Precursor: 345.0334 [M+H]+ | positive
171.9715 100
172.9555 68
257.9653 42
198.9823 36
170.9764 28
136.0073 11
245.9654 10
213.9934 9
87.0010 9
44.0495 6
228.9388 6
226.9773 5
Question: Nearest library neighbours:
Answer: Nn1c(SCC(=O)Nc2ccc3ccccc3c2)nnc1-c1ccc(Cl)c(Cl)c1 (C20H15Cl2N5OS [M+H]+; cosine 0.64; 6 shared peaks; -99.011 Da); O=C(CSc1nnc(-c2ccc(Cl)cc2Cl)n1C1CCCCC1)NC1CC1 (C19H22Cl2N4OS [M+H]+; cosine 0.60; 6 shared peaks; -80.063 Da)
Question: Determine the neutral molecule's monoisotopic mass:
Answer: 344.0265
Question: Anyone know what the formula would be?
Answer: C13H14Cl2N4OS
Question: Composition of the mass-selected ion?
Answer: C13H15Cl2N4OS+
Question: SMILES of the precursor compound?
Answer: c1cc(Cl)cc(Cl)c1-c1nnc(SCC(=O)NC)n1CC
Question: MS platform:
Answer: Orbitrap ID-X
Question: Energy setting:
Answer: NCE 60
